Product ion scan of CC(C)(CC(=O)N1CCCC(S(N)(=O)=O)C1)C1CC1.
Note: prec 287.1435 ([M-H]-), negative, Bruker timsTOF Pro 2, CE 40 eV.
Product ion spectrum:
large: 79.981 [H2NO2S-], 163.055 [C5H11N2O2S-]. medium: 61.971 [NOS-], 78.973 [HNO2S-]. small: 63.962 [O2S-].
